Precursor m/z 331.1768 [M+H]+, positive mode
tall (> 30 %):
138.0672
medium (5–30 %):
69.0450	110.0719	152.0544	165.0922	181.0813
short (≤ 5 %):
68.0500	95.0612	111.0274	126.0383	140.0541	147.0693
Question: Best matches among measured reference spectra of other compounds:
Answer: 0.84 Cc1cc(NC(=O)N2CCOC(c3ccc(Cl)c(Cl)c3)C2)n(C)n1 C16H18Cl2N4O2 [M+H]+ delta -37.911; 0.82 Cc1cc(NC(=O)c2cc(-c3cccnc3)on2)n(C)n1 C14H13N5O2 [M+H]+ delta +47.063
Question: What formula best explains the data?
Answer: C17H22N4O3
Question: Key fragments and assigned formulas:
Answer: 110.0719 C5H8N3+; 69.0450 C3H5N2+
Question: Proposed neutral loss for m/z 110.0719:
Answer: C12H15NO3
Question: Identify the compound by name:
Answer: N-(1,3-dimethyl-1H-pyrazol-5-yl)-6,7-dimethoxy-1,2,3,4-tetrahydroisoquinoline-2-carboxamide
Question: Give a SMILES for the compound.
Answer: N1(C(=O)Nc2cc(C)nn2C)CCc2cc(OC)c(OC)cc2C1
Question: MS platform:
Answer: Orbitrap ID-X
Question: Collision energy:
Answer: NCE 60
